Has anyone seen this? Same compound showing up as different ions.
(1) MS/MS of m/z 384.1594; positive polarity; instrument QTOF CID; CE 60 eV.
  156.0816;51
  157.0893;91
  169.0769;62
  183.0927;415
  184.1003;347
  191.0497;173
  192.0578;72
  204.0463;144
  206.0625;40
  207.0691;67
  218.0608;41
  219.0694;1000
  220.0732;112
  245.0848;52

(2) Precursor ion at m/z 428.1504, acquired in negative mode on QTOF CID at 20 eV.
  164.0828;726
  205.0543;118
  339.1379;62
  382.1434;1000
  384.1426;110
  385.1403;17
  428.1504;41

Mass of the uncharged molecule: 383.1521 from 384.1594 as [M+H]+; 383.1522 from 428.1504 as [M+HCOO]-.
Q: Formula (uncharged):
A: C20H22ClN5O
Q: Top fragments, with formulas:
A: from the [M+H]+ precursor, 219.0694 C12H12ClN2+, 207.0691 C11H12ClN2+, 192.0578 C11H11ClN+, 184.1003 C12H12N2+, 157.0893 C11H11N+
Q: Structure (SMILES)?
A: Cc1cc(N2CC(C(N)=O)C(c3cnn(C)c3)C2)c2cc(Cl)cc(C)c2n1
